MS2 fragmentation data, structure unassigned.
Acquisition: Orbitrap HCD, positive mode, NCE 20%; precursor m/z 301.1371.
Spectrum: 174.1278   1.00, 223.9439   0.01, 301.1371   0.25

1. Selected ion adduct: [M+H]+
2. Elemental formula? C17H20N2OS
3. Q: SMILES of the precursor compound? C(=O)(NCCc1ccc2c(c1)CCCN2C)c1cccs1
